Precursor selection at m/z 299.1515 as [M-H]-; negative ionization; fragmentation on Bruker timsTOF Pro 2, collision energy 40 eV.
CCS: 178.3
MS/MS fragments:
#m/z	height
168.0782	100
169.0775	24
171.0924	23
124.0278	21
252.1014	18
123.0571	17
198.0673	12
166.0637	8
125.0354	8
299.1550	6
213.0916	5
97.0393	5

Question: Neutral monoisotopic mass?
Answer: 300.1586
Question: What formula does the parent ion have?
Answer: C16H19N4O2-
Question: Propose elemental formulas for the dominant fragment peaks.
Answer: 171.0924 C11H11N2-, 169.0775 C11H9N2-, 168.0782 C7H10N3O2-
Question: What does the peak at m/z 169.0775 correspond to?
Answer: C11H9N2-
Question: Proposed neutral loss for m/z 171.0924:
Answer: C5H8N2O2
Question: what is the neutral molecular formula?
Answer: C16H20N4O2
Question: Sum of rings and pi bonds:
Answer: 9
Question: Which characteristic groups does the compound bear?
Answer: amide; phenol; pyridine; pyrazole
Question: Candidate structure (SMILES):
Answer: c1ccc2c(n1)C(N(CC)C(=O)c1cc(O)n(C)n1)CCC2
